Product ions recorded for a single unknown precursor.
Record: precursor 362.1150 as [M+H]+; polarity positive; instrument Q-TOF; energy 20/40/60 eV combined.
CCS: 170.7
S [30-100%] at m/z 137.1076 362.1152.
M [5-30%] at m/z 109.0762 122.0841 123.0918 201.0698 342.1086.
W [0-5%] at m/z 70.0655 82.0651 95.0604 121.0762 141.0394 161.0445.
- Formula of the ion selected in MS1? C15H19F3N3O2S+
- Identify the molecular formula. C15H18F3N3O2S
- Best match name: 3,5-diethyl-1-methyl-N-[2-(trifluoromethyl)phenyl]-1H-pyrazole-4-sulfonamide
- Structure, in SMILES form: O=S(=O)(Nc1ccccc1C(F)(F)F)c1c(CC)nn(C)c1CC
